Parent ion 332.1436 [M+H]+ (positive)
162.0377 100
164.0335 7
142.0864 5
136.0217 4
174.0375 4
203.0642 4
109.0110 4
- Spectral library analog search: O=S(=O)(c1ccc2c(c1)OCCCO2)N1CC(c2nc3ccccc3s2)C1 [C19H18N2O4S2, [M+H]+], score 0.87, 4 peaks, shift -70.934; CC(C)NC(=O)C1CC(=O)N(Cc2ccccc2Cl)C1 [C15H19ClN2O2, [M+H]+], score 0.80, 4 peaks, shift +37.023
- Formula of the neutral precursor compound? C17H21N3O2S
- Which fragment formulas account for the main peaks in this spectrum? 203.0642 C11H11N2S+, 174.0375 C10H8NS+, 162.0377 C9H8NS+, 142.0864 C7H12NO2+, 136.0217 C7H6NS+
- What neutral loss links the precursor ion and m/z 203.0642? C6H11NO2
- In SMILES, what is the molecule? O=C(CCN1CC(c2nc3ccccc3s2)C1)N1CCOCC1
- Instrument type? Bruker timsTOF Pro 2
- Which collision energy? 40 eV
- CCS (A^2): 186.2
